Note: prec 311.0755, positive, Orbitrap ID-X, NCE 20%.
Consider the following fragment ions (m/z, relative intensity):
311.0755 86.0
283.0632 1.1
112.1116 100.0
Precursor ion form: [M+H]+
Assigned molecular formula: C14H19BrN2O
Interpreted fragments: 112.1116 C7H14N+
What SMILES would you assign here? O=C(CN1CCCCCC1)Nc1ccc(Br)cc1
So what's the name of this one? 2-(azepan-1-yl)-N-(4-bromophenyl)acetamide
